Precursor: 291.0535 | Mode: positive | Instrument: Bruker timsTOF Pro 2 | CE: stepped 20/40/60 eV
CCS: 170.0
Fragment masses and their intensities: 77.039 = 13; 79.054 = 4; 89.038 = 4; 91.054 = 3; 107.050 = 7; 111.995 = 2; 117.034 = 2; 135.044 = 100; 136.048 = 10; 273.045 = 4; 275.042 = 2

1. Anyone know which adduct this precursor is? [M+H]+
2. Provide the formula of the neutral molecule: C14H11ClN2O3
3. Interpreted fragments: 135.044 C8H7O2+, 107.050 C7H7O+, 77.039 C6H5+
4. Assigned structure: c1c(CNC(=O)c2ccc(Cl)cn2)cccc1C(=O)O
